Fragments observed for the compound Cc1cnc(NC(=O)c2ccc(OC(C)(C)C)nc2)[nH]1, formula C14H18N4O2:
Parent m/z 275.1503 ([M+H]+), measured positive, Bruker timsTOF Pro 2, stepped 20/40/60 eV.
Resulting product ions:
mz	66.0343	71.0606	94.0295	98.0721	122.0246	201.0780	219.0884	275.1509
Abund	0.02	0.03	0.16	0.77	0.43	0.11	1.00	0.03
CCS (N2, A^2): 174.4
